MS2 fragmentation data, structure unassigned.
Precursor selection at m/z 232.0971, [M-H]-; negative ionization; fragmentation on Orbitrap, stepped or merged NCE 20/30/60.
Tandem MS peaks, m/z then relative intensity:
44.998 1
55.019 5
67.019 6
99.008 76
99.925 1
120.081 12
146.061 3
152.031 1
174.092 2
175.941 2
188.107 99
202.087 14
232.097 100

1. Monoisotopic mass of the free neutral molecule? 233.1052
2. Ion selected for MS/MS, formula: C13H14NO3-
3. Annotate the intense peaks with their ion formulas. 202.087 C12H12NO2-; 188.107 C12H14NO-; 146.061 C9H8NO-; 120.081 C8H10N-; 99.008 C4H3O3-; 67.019 C4H3O-; 55.019 C3H3O-
4. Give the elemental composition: C13H15NO3
5. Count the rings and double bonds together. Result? 7
6. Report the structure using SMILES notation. Cc1ccc(N2CC(C(=O)O)CC2=O)cc1C
